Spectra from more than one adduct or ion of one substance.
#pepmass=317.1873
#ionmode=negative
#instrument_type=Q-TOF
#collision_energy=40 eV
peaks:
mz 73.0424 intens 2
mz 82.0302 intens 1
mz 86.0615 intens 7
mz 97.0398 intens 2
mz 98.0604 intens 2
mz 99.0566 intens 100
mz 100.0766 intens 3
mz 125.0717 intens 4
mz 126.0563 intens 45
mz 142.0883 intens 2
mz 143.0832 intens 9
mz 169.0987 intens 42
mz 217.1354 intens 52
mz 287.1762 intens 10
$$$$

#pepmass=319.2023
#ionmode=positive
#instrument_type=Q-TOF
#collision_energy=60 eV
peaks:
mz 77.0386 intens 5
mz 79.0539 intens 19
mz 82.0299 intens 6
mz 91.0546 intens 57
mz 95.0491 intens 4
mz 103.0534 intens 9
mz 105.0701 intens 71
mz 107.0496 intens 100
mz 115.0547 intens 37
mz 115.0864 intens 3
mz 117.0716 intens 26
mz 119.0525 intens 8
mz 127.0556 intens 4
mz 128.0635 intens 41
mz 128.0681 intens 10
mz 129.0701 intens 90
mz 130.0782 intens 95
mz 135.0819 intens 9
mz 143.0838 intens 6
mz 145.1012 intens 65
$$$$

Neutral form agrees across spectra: 318.1946 from 317.1873 as [M-H]-; 318.1950 from 319.2023 as [M+H]+.
{"formula": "C18H26N2O3", "fragments": "from the [M-H]- precursor, 287.1762 C17H23N2O2-; 217.1354 C13H17N2O-; 169.0987 C8H13N2O2-; 126.0563 C6H8NO2-; 99.0566 C4H7N2O-", "smiles": "Cc1ccccc1C1CC(NC(=O)C(CO)NC(=O)C(C)C)C1", "name": "(2S)-3-hydroxy-2-(2-methylpropanamido)-N-[(1r,3r)-3-(2-methylphenyl)cyclobutyl]propanamide"}
